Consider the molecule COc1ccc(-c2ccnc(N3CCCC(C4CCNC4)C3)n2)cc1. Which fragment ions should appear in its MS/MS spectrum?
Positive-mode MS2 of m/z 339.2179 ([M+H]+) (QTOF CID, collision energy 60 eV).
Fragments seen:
HIGH:
159.080	185.072 [C11H9N2O+]	202.098 [C11H12N3O+]	214.098 [C12H12N3O+]	228.113 [C13H14N3O+]
MID:
133.066	138.128 [C9H16N+]	158.061	171.080	185.095	197.094	199.075 [C11H9N3O+]	200.081 [C11H10N3O+]	213.089 [C12H11N3O+]	240.113 [C14H14N3O+]
